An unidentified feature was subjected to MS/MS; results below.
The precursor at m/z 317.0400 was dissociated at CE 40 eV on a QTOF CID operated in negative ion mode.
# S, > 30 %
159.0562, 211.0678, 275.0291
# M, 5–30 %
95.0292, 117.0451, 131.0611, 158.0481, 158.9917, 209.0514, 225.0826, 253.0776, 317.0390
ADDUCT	[M-H]-
FORMULA	C15H11FN2O3S
SMILES	c1ccc(S(=O)(=O)Nc2cccc(-c3ncco3)c2)cc1F
NAME	3-fluoro-N-[3-(1,3-oxazol-2-yl)phenyl]benzene-1-sulfonamide
